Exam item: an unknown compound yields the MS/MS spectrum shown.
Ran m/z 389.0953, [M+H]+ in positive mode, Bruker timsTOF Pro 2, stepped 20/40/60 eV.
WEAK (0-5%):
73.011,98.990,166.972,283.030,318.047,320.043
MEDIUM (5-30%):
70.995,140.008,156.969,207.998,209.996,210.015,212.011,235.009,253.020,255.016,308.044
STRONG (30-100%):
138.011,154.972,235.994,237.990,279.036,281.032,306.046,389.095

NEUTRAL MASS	388.0873
PRECURSOR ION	C17H18ClN6OS+
FRAGMENTS	279.036 C13H12ClN2OS+; 253.020 C11H10ClN2OS+; 235.994 C11H7ClNOS+; 210.015 C10H9ClNS+; 207.998 C10H7ClNS+
FORMULA	C17H17ClN6OS
RDBE	12
GROUPS	amide, benzene ring, thiazole, aryl chloride
SMILES	Cc1nc(-c2ccc(Cl)cc2)sc1C(=O)NC(C)c1nnnn1C1CC1
